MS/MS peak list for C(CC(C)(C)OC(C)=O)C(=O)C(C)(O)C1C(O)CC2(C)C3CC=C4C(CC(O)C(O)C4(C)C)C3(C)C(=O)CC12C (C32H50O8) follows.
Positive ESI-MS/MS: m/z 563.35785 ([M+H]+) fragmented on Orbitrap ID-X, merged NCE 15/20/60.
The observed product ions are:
m/z,intensité,attribution
503.33975,1.00,C30H47O6+
485.32767,0.49,C30H45O5+
113.09604,0.40,C7H13O+
